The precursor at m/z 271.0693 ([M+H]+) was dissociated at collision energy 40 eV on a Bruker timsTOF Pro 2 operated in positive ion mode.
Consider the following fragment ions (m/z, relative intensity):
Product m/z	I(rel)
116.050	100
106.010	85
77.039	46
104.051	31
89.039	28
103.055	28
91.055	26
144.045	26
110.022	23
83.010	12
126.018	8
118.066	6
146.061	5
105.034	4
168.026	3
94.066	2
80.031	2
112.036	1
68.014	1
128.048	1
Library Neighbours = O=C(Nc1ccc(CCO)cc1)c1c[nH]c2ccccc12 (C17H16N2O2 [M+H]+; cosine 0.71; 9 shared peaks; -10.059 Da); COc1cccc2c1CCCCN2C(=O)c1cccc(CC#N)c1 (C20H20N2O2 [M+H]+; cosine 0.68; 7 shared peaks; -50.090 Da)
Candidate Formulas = C8H15ClN2O6 (+0.6 ppm), C12H9F3N2O2 (+1.5 ppm), C9H11ClN6O2 (-4.4 ppm), C7H10ClF3N6 (+4.7 ppm), C14H16ClFS (-9.3 ppm); 32 CHNOPSFCl formulas within 10 ppm
Formula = C12H9F3N2O2
Precursor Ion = C12H10F3N2O2+
Groups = amide; benzene ring; trifluoromethyl
Smiles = O=C(NCC(F)(F)F)c1cc(-c2ccccc2)no1
